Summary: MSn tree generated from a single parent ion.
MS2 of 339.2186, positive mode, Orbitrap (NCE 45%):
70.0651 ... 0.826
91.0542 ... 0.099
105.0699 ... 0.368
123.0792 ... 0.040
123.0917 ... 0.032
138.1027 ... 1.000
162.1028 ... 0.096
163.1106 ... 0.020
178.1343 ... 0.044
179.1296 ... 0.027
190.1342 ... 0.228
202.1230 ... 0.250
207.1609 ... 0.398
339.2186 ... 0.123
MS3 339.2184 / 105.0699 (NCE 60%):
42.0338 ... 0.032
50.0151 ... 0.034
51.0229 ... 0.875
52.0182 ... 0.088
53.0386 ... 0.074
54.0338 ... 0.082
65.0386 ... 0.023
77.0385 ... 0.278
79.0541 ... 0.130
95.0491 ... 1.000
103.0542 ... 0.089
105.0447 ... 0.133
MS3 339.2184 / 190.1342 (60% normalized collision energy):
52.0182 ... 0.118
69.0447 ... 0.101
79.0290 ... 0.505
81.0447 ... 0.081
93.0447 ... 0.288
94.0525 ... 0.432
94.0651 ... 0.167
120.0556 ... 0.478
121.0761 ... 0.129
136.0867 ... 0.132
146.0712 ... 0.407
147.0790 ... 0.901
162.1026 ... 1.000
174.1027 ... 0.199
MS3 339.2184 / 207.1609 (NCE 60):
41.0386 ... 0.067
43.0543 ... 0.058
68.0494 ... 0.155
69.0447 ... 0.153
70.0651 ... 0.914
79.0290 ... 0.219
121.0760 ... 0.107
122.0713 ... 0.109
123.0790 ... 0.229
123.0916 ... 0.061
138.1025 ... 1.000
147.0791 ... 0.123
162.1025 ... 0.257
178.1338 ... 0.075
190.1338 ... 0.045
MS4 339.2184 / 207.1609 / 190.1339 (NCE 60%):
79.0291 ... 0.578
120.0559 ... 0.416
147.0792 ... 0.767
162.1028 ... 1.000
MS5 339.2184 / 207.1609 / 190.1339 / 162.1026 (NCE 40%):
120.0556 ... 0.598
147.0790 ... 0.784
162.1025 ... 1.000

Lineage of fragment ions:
C20H27N4O+, minus C12H18N4O gives C8H9+
C20H27N4O+, minus C9H11NO gives C11H16N3+
C20H27N4O+, minus C9H8O gives C11H19N4+, minus H3N gives C11H16N3+, minus C2H4 gives C9H12N3+
Fragmented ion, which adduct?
[M+H]+
Determine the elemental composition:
C20H26N4O
Deduced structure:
n1ccc(NC2CCN(C(=O)CCc3ccccc3)C2)nc1C(C)C
